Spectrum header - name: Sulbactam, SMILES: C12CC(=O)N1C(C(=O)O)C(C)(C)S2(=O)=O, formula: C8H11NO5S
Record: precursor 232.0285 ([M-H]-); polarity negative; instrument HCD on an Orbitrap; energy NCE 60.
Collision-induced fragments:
INTENSE	43.019 63.962
MODERATE	41.003
FAINT	44.998 90.985
